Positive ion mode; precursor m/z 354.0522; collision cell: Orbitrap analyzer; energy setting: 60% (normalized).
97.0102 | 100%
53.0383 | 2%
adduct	[M+H]+
neutral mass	353.0449
formula	C16H20BrNOS
smiles	CC(C)(C)NCc1cc(Br)ccc1OCc1cccs1
